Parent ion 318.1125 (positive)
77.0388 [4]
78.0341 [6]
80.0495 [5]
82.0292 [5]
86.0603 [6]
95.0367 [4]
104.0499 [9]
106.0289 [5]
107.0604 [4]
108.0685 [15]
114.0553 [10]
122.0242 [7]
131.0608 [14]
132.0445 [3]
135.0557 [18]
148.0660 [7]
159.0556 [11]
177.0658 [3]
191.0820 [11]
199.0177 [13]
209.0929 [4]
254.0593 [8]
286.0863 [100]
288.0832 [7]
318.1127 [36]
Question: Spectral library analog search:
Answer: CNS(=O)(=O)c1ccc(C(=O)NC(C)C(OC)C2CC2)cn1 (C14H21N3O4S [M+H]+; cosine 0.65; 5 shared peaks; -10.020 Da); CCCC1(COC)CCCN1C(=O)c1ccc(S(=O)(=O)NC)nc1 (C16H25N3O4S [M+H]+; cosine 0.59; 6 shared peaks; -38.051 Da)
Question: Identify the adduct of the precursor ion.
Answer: [M+H]+
Question: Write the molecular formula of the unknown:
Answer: C12H19N3O5S
Question: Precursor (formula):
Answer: C12H20N3O5S+
Question: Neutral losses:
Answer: CH4O (methanol) to 286.0863
Question: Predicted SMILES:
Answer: CNS(=O)(=O)c1ccc(C(=O)NC(C)C(OC)OC)cn1
Question: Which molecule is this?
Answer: N-(1,1-dimethoxypropan-2-yl)-6-(methylsulfamoyl)pyridine-3-carboxamide
Question: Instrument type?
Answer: Bruker timsTOF Pro 2
Question: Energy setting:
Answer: stepped 20/40/60 eV
Question: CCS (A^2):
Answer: 178.5
